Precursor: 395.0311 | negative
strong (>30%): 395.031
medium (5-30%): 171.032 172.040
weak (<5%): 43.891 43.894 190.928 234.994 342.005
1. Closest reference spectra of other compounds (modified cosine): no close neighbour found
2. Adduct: [M-H]-
3. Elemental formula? C17H11F3N2O4S
4. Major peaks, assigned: 342.005 C17H6F2NO3S-, 172.040 C10H6NO2-, 171.032 C10H5NO2-
5. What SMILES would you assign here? O=S(=O)(Nc1cccc(C(F)(F)F)c1)c1ccc2c(c1)-c1oncc1CO2
6. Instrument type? Orbitrap ID-X
7. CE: NCE 20%
